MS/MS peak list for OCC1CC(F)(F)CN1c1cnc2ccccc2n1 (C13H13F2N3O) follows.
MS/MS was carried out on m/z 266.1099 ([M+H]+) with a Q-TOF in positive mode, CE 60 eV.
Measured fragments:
74.0159 | 5%; 75.0236 | 15%; 76.0188 | 5%; 102.0343 | 100%;
118.0529 | 4%; 129.0452 | 49%; 130.0422 | 21%; 170.0718 | 5%
